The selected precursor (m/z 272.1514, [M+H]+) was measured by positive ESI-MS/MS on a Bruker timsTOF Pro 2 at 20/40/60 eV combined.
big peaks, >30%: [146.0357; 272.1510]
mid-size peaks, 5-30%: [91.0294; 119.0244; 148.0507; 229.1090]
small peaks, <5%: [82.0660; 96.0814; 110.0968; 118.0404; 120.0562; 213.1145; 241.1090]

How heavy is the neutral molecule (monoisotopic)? 271.1433. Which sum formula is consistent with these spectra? C14H17N5O. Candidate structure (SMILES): CN1CC2(CCN(C(=O)c3ccc4nncn4c3)C2)C1.
